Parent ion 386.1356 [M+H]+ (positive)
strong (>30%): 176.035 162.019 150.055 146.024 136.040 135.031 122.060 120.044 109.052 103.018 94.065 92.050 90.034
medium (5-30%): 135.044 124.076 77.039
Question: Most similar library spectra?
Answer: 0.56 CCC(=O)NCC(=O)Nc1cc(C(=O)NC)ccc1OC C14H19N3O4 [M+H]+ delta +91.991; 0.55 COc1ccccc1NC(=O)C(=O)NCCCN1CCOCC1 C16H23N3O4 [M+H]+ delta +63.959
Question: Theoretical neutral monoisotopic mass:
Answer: 385.1274
Question: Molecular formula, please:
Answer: C19H19N3O6
Question: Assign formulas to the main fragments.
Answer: 162.019 C8H4NO3+, 136.040 C7H6NO2+, 122.060 C7H8NO+, 120.044 C7H6NO+, 109.052 C6H7NO+
Question: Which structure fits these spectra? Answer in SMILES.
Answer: CNC(=O)c1ccc(OC)c(NC(=O)C(=O)Nc2ccc(C(=O)OC)cc2)c1
Question: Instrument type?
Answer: Bruker timsTOF Pro 2
Question: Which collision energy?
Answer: 60 eV
Question: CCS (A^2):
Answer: 206.5
